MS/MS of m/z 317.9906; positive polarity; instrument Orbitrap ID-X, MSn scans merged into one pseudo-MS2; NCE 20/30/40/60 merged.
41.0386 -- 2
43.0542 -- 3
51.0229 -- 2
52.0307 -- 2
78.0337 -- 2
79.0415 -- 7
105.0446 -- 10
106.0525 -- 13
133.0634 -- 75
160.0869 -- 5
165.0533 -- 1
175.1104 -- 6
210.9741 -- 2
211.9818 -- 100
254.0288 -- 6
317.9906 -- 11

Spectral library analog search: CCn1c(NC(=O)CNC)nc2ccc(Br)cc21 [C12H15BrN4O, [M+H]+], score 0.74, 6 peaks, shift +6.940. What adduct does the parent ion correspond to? [M+H]+. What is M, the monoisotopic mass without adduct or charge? 316.9834. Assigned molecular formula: C10H12BrN3O2S. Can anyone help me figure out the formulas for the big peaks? 211.9818 C7H7BrN3+; 133.0634 C7H7N3+. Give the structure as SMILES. CC(C)S(=O)(=O)n1c(N)nc2ccc(Br)cc21.
